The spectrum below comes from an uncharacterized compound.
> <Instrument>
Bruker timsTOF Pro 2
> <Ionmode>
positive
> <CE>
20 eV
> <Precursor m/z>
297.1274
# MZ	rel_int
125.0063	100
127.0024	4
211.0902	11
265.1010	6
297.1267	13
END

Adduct [M+H]+ -> M = 297.1274 - 1.0073 = 296.1201 Da
Formula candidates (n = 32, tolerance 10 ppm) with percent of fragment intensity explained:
C12H14F2N6O +1.4 ppm, 97%
C14H20N2O3S +2.2 ppm, 97%
C9H15F3N6O2 -2.5 ppm, 97%
C10H19F2N4O2P -4.2 ppm, 97%
C8H21N6O2PS +5.7 ppm, 97%
Fragment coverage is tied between C14H20N2O3S and C12H14F2N6O; the assignment is C14H20N2O3S (+2.2 ppm, RDBE 6).
Taking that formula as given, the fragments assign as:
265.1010 C13H17N2O2S+, loss of methanol (CH4O)
211.0902 C10H15N2OS+, loss of C4H6O2
125.0063 C6H5OS+, loss of C8H16N2O2
Formula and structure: C14H20N2O3S; COCCC(=O)N1CCN(C(=O)c2cscc2C)CC1
